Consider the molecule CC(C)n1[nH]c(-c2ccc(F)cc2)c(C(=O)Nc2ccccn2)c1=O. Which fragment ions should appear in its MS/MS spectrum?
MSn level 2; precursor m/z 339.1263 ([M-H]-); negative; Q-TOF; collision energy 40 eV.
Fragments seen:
177.047 100 C9H6FN2O-
219.094 84 C12H12FN2O-
176.039 40 C9H5FN2O-
93.045 14 C5H5N2-
121.045 6
